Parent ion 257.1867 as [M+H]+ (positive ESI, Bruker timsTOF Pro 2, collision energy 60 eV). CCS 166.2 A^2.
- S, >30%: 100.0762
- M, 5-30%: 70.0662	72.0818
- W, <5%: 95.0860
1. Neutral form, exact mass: 256.1787
2. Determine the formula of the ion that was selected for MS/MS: C13H25N2O3+
3. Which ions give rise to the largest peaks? 100.0762 C5H10NO+, 72.0818 C4H10N+, 70.0662 C4H8N+
4. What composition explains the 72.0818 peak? C4H10N+
5. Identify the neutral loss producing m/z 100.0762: C8H15NO2
6. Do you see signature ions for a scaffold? 100.0762 = methylene-morpholinium
7. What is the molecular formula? C13H24N2O3
8. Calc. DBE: 3
9. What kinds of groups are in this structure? amide; alcohol; tertiary amine; morpholine
10. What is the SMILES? O=C(CN1CCOCC1)NCC1(O)CCCCC1
11. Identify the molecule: N-[(1-hydroxycyclohexyl)methyl]-2-(morpholin-4-yl)acetamide
